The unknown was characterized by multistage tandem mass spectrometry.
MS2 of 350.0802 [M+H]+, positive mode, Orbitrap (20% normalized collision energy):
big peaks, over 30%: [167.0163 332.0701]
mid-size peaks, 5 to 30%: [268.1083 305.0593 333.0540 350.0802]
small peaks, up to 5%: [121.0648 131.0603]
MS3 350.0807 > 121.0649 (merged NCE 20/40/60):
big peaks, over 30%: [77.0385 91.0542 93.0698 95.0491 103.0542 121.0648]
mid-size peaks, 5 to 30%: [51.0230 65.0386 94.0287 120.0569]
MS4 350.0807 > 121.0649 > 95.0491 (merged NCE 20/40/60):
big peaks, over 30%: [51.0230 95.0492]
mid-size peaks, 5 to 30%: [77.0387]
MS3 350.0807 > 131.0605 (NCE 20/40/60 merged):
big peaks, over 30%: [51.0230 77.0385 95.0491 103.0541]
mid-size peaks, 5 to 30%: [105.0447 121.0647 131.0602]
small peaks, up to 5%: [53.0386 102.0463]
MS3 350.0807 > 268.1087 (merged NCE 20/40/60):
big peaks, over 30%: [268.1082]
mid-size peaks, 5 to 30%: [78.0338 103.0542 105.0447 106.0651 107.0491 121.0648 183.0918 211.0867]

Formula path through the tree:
C15H16N3O5S+ -(C7H9NO5S)-> C8H7N2+
- Proposed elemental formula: C15H15N3O5S
- Assigned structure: NS(=O)(=O)c1ccc(CCNC(=O)c2ccnc(C(=O)O)c2)cc1
